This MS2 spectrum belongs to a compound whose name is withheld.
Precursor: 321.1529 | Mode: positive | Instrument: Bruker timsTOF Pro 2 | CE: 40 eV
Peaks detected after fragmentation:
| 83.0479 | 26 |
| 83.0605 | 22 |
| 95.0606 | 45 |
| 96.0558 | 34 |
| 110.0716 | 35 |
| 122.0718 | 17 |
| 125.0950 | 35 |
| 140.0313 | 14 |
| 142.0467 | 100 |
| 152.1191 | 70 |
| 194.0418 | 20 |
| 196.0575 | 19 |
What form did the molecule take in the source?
[M+H]+
MolecularFormula:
C16H18F2N4O
Propose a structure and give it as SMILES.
c1(N2CCC(Nc3cnn(CCC)c3)C2=O)c(F)cccc1F
Which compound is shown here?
1-(2,6-difluorophenyl)-3-[(1-propyl-1H-pyrazol-4-yl)amino]pyrrolidin-2-one
